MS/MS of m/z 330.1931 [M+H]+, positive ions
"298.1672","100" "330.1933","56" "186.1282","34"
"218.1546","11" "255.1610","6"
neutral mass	329.1852
formula	C17H23N5O2
fragments	298.1672 C16H20N5O+; 255.1610 C15H19N4+; 218.1546 C14H20NO+; 186.1282 C13H16N+
smiles	COC(CN1CCCC(n2cnc(C(N)=O)n2)C1)c1ccccc1
instrument	Bruker timsTOF Pro 2
collision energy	20 eV
ccs	178.8
